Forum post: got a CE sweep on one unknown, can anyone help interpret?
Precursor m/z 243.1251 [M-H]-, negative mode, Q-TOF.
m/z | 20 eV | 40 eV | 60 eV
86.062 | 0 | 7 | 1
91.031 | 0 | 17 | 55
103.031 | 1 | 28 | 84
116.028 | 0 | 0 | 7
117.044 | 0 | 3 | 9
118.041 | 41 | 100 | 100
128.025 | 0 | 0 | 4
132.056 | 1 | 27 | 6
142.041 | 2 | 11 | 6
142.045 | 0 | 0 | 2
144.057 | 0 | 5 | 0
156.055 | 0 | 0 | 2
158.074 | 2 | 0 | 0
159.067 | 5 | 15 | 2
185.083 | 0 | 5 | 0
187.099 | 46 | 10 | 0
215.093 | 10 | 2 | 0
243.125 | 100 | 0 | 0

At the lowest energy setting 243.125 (C13H15N4O-) is the base peak; at the highest, 118.041 (C6H4N3-) is.
Q: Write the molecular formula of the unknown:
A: C13H16N4O
Q: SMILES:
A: CCC(=O)N1CCC(Nc2ccc(C#N)nc2)C1
